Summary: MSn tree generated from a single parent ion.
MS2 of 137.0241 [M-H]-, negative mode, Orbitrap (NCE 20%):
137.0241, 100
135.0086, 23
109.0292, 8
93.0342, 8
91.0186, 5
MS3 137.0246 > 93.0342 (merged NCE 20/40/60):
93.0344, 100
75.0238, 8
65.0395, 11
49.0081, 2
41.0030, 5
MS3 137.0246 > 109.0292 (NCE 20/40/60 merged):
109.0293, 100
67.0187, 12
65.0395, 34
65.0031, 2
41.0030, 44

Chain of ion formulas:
C7H5O3- -(CO2)-> C6H5O-
C7H5O3- -(CO)-> C6H5O2-
{"formula": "C7H6O3", "smiles": "c1(C=O)ccc(O)cc1O", "name": "2,4-DIHYDROXYBENZALDEHYDE", "reported_from": "Morus macroura, Morus alba, Cassia grandis, among others"}
